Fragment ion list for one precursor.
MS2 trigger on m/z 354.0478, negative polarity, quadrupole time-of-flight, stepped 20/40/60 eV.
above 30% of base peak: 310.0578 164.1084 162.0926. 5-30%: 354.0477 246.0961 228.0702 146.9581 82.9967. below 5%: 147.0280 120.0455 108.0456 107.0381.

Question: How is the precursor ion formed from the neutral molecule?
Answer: [M-H]-
Question: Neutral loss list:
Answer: CO2 (carbon dioxide) to 310.0578
Question: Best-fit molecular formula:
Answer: C15H17NO5S2
Question: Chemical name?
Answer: 5-[(3-hydroxyphenyl)(2-methylpropyl)sulfamoyl]thiophene-3-carboxylic acid
Question: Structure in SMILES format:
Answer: CC(C)CN(c1cccc(O)c1)S(=O)(=O)c1cc(C(=O)O)cs1
